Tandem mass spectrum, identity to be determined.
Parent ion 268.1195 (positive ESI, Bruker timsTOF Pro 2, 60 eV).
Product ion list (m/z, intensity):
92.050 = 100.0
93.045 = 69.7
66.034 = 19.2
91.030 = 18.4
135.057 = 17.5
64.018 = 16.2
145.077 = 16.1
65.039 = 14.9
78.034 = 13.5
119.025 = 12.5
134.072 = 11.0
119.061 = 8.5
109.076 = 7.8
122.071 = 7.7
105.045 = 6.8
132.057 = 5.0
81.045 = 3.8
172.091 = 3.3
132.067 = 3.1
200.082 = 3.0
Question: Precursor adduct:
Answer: [M+H]+
Question: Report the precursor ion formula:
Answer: C14H14N5O+
Question: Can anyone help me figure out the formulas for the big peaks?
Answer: 93.045 C5H5N2+, 92.050 C6H6N+, 91.030 C5H3N2+
Question: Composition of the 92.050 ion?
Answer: C6H6N+
Question: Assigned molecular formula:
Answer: C14H13N5O
Question: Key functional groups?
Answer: amide; pyridine
Question: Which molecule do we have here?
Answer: 3-methyl-N-(4-methylpyridin-2-yl)-[1,2,4]triazolo[4,3-a]pyridine-6-carboxamide
Question: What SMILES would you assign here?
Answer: Cc1ccnc(NC(=O)c2ccc3nnc(C)n3c2)c1
